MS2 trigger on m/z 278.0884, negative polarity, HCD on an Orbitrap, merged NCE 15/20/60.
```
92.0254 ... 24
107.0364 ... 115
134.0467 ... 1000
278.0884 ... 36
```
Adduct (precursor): [M-H]-
So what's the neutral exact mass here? 279.0968
Deduce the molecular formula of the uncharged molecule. C11H13N5O4
Biosynthesis-based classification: Carbohydrates; Nucleosides; Purine nucleos(t)ides
SMILES: C(O)C1(n2cnc3c(N)ncnc32)OC(=C)C(O)C1O
Name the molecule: decoyinine
